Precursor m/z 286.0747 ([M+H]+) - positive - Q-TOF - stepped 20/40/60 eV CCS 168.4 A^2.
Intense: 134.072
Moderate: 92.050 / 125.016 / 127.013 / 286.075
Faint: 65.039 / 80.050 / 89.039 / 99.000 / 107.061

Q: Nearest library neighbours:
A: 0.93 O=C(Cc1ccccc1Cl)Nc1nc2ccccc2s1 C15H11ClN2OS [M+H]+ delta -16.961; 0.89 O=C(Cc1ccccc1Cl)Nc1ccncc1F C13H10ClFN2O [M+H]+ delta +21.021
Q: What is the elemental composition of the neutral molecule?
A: C15H12ClN3O
Q: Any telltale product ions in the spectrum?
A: 125.016 = chlorobenzyl
Q: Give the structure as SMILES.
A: O=C(Cc1ccc(Cl)cc1)Nc1nc2ccccc2[nH]1
Q: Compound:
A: N-(1H-1,3-benzodiazol-2-yl)-2-(4-chlorophenyl)acetamide
